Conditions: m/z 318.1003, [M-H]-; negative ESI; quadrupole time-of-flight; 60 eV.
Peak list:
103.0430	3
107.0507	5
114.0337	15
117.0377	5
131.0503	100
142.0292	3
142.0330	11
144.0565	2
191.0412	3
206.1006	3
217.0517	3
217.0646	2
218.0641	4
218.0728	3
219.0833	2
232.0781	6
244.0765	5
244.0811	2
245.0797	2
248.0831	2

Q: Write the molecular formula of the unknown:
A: C17H13N5O2
Q: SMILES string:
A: Cc1ccc2oc(C(=O)Nc3cccc(-c4nnn[nH]4)c3)cc2c1
